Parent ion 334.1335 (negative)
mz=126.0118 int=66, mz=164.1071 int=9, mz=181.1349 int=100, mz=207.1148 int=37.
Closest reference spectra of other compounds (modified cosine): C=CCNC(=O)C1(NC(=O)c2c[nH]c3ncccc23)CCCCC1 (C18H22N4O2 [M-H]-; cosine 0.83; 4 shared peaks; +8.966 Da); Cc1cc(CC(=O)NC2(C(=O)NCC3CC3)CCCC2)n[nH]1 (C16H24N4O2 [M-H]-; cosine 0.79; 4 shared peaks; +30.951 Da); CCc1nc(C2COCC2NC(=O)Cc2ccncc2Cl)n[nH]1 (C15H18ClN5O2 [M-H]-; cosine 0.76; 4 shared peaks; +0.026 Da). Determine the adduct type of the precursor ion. [M-H]-. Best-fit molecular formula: C17H22ClN3O2. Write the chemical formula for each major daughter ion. 207.1148 C11H15N2O2-, 181.1349 C10H17N2O-, 164.1071 C10H14NO-, 126.0118 C6H5ClN-. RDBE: 8. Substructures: amide; pyridine; aryl chloride. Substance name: 1-[2-(5-chloropyridin-2-yl)acetamido]-N-(cyclopropylmethyl)cyclopentane-1-carboxamide. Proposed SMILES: O=C(Cc1ccc(Cl)cn1)NC1(C(=O)NCC2CC2)CCCC1. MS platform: Bruker timsTOF Pro 2. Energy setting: 40 eV. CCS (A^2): 183.0.
